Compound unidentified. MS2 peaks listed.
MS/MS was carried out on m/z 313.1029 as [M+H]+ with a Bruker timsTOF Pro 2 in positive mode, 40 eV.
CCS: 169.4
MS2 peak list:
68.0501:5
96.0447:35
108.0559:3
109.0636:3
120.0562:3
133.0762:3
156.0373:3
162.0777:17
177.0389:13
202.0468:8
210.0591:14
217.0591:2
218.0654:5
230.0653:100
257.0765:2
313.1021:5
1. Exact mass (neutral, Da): 312.0946
2. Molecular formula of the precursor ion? C12H12F3N6O+
3. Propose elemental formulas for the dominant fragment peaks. 230.0653 C8H7F3N5+, 218.0654 C7H7F3N5+, 210.0591 C8H6F2N5+, 162.0777 C7H8N5+, 96.0447 C5H6NO+
4. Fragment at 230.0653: C8H7F3N5+
5. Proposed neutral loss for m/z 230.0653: C4H5NO
6. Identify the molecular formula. C12H11F3N6O
7. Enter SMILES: Cc1cc(NCc2nocc2C)n2nc(C(F)(F)F)nc2n1
